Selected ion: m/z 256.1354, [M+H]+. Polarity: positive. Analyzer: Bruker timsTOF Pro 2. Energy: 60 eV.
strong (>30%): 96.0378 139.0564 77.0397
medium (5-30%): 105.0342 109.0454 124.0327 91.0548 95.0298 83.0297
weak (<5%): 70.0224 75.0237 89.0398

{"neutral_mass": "255.1271", "diagnostic_ions": "109.0454 = fluorobenzyl", "formula": "C13H18FNO3", "smiles": "CCN(Cc1ccc(OC)c(F)c1)C(=O)COC", "name": "N-ethyl-N-[(3-fluoro-4-methoxyphenyl)methyl]-2-methoxyacetamide"}
